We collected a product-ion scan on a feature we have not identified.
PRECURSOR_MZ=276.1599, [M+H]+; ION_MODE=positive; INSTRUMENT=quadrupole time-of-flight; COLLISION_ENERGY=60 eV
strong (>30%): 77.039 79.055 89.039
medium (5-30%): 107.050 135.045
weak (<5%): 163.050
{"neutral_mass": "275.1521", "fragments": "89.039 C7H5+, 79.055 C6H7+, 77.039 C6H5+", "diagnostic_ions": "77.039 = phenyl", "formula": "C16H21NO3", "groups": "carboxylic acid, amide, benzene ring", "smiles": "C(C(C)C)C1(NC(=O)c2cccc(CC(=O)O)c2)CC1"}
